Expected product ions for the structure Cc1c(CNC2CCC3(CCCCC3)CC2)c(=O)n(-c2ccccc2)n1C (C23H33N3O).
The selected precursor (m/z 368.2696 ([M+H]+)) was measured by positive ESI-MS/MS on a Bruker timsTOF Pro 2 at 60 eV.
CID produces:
                     n                    m/e Relative intensity [%]             assignment
===========================================================================================
                     1                77.0392                      8                  C6H5+
                     2                93.0341                     20
                     3               106.0656                      7
                     4               118.0657                     11
                     5               143.0734                      9
                     6               144.0805                      8
                     7               147.0922                      6               C9H11N2+
                     8               148.0765                      6
                     9               158.0970                      7
                    10               160.0764                      6
                    11               172.0767                      8              C11H10NO+
                    12               185.0720                     19              C11H9N2O+
                    13               186.0791                     20             C11H10N2O+
                    14               201.1032                    100             C12H13N2O+
Collision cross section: 200.0
